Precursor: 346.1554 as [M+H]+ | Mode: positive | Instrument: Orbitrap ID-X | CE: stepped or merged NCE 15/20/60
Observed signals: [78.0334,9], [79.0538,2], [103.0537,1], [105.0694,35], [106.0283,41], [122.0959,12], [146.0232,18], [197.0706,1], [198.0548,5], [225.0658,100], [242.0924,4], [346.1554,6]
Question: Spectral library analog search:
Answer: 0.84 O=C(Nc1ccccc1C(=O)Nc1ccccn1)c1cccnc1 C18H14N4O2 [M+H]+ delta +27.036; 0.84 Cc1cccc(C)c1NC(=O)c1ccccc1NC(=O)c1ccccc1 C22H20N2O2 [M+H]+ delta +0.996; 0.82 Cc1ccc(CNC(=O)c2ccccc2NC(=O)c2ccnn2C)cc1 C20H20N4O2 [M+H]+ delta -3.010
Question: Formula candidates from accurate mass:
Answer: C21H19N3O2 (+1.1 ppm), C11H20FN9OS (-4.1 ppm), C12H26Cl2FN5O (-5.0 ppm); 32 CHNOPSFCl formulas within 5 ppm
Question: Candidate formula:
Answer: C21H19N3O2
Question: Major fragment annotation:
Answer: 242.0924 C13H12N3O2+, 225.0658 C13H9N2O2+, 146.0232 C8H4NO2+, 122.0959 C8H12N+, 106.0283 C6H4NO+, 105.0694 C8H9+, 78.0334 C5H4N+
Question: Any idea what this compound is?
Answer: N-(2-{[(1-phenylethyl)amino]carbonyl}phenyl)nicotinamide
Question: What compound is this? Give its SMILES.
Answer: CC(NC(=O)c1ccccc1NC(=O)c1cccnc1)c1ccccc1
